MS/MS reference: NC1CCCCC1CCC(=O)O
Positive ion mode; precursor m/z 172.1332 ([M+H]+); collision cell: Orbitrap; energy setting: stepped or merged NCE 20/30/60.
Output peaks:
[[137.096,100] [119.085,94] [67.054,74] [172.134,60] [91.054,59] [95.085,53] [155.107,39] [109.101,30] [93.070,23] [55.054,17] [95.049,9] [81.070,8]]
